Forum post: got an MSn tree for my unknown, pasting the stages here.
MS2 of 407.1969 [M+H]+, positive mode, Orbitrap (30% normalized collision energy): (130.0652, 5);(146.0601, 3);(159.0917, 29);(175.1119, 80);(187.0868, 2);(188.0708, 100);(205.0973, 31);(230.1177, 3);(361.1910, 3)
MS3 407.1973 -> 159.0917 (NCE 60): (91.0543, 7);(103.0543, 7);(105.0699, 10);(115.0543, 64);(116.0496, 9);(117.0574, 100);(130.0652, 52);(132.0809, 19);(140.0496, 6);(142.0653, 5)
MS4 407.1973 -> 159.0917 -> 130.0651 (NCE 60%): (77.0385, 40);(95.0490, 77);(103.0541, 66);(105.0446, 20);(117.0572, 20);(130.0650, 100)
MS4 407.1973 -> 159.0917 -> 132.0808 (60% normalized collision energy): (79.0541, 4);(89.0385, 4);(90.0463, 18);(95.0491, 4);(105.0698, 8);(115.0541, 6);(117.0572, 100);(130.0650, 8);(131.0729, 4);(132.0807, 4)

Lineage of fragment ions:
C24H27N2O4+ -(C14H16O4)-> C10H11N2+ -(CH3N)-> C9H8N+
C24H27N2O4+ -(C14H16O4)-> C10H11N2+ -(CHN)-> C9H10N+
1. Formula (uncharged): C24H26N2O4
2. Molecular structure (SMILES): CC1(C)CCc2cc(CC(=O)NC(Cc3c[nH]c4ccccc34)C(=O)O)ccc2O1
